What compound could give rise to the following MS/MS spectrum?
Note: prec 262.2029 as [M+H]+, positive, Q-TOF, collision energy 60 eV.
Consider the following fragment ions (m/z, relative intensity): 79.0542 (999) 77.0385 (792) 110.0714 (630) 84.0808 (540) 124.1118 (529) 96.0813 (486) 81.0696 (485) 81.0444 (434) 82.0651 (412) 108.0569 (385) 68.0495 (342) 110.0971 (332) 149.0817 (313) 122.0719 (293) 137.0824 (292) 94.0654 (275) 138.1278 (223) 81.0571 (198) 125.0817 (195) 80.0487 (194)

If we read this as [M+H]+, the neutral should be 262.2029 - 1.0073 = 261.1956 Da.
Got 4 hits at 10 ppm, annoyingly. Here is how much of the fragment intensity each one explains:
C14H23N5 +1.1 ppm, 100%
C11H24FN5O -3.3 ppm, 51%
C13H28ClN3 -5.9 ppm, 15%
C13H27NO4 +6.2 ppm, 10%
C14H23N5 accounts for the largest share of fragment intensity and is selected (+1.1 ppm, RDBE 6).
Sub-formulas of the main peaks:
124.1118 C8H14N+, loss of C6H10N4
110.0714 C5H8N3+, loss of C9H16N2
108.0569 C5H6N3+, loss of C9H18N2
96.0813 C6H10N+, loss of C8H14N4
84.0808 C5H10N+, loss of C9H14N4; tetrahydropyridinium (piperidine type)
82.0651 C5H8N+, loss of C9H16N4
81.0696 C6H9+, loss of C8H15N5
79.0542 C6H7+, loss of C8H17N5
77.0385 C6H5+, loss of C8H19N5
Fragmentation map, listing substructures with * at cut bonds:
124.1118 *C1CCCCN1C1CC1
110.0714 *c1nnc(C)c(C)n1
108.0569 *c1nnc(C)c(C)n1
The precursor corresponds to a C14H23N5 species with structure Cc1nc(NCC2CCCCN2C2CC2)nnc1C.
